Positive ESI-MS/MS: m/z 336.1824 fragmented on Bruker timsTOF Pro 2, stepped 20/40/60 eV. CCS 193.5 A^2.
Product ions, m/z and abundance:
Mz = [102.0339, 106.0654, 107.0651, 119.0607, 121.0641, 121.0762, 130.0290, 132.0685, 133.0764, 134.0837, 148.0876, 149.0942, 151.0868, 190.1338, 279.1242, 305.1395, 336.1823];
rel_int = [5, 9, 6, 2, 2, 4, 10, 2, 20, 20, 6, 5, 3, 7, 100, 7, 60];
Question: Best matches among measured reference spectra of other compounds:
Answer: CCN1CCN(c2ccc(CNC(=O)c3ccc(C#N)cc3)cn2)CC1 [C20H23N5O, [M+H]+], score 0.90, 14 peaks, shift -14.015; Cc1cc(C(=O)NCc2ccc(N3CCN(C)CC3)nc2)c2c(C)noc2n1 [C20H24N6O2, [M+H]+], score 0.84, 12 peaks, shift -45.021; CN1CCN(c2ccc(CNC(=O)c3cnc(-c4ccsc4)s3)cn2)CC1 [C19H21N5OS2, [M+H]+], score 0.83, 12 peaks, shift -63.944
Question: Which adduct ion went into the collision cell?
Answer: [M+H]+
Question: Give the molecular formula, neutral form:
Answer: C19H21N5O
Question: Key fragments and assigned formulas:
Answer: 305.1395 C18H17N4O+; 279.1242 C16H15N4O+; 190.1338 C11H16N3+; 148.0876 C8H10N3+; 134.0837 C8H10N2+; 133.0764 C8H9N2+; 130.0290 C8H4NO+; 106.0654 C7H8N+
Question: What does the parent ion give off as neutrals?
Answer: CH5N (methylamine) to 305.1395
Question: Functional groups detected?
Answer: amide; tertiary amine; nitrile; benzene ring; pyridine; piperazine
Question: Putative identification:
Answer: 4-cyano-N-{[6-(4-methylpiperazin-1-yl)pyridin-3-yl]methyl}benzamide
Question: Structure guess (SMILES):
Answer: CN1CCN(c2ccc(CNC(=O)c3ccc(C#N)cc3)cn2)CC1
